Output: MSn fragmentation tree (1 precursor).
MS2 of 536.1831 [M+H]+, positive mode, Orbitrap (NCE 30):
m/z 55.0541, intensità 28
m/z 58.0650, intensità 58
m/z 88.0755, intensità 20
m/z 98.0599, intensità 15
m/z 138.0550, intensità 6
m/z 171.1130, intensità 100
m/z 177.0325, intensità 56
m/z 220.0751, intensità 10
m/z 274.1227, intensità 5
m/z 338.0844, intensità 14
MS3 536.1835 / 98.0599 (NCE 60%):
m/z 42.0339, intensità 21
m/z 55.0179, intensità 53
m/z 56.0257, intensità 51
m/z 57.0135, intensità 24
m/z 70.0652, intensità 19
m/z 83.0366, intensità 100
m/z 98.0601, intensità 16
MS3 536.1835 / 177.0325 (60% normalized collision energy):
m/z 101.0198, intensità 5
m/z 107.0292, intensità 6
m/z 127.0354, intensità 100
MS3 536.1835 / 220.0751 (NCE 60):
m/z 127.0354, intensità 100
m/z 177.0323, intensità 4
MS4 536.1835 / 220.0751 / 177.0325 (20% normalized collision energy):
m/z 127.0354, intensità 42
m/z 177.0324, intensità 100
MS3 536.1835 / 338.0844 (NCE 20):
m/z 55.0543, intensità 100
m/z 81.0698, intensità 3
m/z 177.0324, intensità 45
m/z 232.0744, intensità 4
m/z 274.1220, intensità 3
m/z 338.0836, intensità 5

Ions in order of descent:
C23H30F4N3O5S+, minus C18H22F4N2O4S gives C5H8NO+
C23H30F4N3O5S+, minus C15H25N3O5S gives C8H5F4+
1. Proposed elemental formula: C23H29F4N3O5S
2. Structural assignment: CCC(NC(=O)C(CS(=O)(=O)CC1CC1)NC(c1ccc(F)cc1)C(F)(F)F)C(=O)C(=O)NC1CC1
